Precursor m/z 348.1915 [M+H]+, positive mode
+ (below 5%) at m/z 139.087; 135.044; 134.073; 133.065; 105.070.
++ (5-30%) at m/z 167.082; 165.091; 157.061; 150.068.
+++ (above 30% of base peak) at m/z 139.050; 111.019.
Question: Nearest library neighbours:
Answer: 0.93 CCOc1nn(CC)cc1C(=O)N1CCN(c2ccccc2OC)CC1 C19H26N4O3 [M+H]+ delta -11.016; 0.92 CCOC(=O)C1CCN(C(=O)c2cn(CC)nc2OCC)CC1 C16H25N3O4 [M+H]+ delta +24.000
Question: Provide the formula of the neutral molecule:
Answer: C18H25N3O4
Question: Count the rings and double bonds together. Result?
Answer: 8
Question: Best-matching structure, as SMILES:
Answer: CCOc1nn(CC)cc1C(=O)NCCc1ccc(OC)c(OC)c1
Question: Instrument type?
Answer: Orbitrap ID-X
Question: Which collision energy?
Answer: NCE 60%
